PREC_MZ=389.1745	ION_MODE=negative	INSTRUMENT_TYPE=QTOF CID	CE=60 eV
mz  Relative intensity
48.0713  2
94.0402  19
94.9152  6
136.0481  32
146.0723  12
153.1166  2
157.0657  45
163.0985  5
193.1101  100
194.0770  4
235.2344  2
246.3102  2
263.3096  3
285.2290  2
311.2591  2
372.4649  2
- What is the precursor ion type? [M+Cl]-
- Precursor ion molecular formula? C20H26ClN4O2-
- Major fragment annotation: 193.1101 C9H13N4O-, 163.0985 C8H11N4-, 157.0657 C11H9O-, 146.0723 C8H8N3-, 94.0402 C4H4N3-
- Deduce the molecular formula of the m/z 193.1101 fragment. C9H13N4O-
- Assign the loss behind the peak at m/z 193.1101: C11H13ClO
- Formula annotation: C20H26N4O2
- Elucidated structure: Cc1ccc(CCC(=O)NC2CCOCC2Nc2ccncn2)c(C)c1
